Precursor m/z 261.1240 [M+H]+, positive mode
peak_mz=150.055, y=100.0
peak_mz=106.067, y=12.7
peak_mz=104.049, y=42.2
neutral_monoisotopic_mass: 260.1161
Possible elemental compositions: C14H16N2O3 (+2.4 ppm), C11H20ClF3O (+4.8 ppm), C7H13FN8O2 (+8.4 ppm); 18 CHNOPSFCl formulas within 10 ppm
Formula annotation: C14H16N2O3
Functional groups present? carboxylic acid; amide; pyridine
Elucidated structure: O=C(NC(Cc1ccncc1)C(=O)O)C1CC=CC1
Instrument: Bruker timsTOF Pro 2
Collision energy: 40 eV
CCS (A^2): 187.4
